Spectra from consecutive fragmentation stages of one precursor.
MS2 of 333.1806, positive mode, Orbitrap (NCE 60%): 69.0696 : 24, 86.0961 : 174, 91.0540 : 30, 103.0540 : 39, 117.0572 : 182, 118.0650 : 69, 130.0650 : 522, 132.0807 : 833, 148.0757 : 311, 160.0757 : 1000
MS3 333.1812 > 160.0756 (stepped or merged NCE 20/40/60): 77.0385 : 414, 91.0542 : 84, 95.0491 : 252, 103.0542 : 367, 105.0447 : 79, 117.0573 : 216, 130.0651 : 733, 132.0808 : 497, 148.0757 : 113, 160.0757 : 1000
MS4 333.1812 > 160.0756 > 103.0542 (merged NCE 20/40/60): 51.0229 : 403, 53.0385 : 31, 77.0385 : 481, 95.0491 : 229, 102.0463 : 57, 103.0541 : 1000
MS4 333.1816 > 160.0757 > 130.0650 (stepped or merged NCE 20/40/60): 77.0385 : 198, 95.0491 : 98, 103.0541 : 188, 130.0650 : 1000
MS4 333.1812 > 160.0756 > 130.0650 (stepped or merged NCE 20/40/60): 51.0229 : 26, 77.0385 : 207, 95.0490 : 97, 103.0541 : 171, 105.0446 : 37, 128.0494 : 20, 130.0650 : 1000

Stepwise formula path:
C18H25N2O4+ -(C8H15NO3)-> C10H10NO+ -(C2H3NO)-> C8H7+
C18H25N2O4+ -(C8H15NO3)-> C10H10NO+ -(CH2O)-> C9H8N+
C18H25N2O4+ -(C8H15NO3)-> C10H10NO+ -(CH2O)-> C9H8N+
{"adduct": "[M+H]+", "formula": "C18H24N2O4", "smiles": "O=C(CCn1ccc2cccc(OC)c21)NC(CC(C)C)C(=O)O", "name": "(2S)-2-))3-(7-Methoxy-1H-indol-1-YL)propanoyl(amino-4-methylpentanoic acid"}
